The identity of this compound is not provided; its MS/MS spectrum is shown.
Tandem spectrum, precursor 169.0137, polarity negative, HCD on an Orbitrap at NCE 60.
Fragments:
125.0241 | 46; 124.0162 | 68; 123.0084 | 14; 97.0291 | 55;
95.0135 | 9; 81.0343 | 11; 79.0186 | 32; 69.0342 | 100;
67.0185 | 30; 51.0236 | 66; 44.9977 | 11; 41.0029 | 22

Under [M-H]-, neutral M equals 169.0137 + 1.0073 = 170.0210 Da.
Of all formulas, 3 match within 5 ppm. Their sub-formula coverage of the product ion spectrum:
C5H8F2O2S -1.9 ppm, 91%
C7H6O5 -3.2 ppm, 100%
C8H7FOS +4.8 ppm, 56%
The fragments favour C7H6O5 (-3.2 ppm; RDBE 5).
Annotated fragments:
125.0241 C6H5O3-, loss of carbon dioxide (CO2)
124.0162 C6H4O3-, loss of CHO2
123.0084 C6H3O3-, loss of formic acid (or H2O + CO) (CH2O2)
97.0291 C5H5O2-, loss of C2O3
81.0343 C5H5O-, loss of C2O4
79.0186 C5H3O-, loss of C2H2O4
44.9977 CHO2-, loss of C6H4O3
Fragment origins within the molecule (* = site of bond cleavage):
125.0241 *c1cc(O)c(O)c(O)c1
124.0162 *c1cc(O)c(O)c(O)c1
123.0084 *c1cc(O)c(O)c(O)c1
Which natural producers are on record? Vitis vinifera, Camellia sinensis, Terminalia chebula and 307 more
It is Gallic acid, C7H6O5; SMILES string O=C(O)c1cc(O)c(O)c(O)c1.
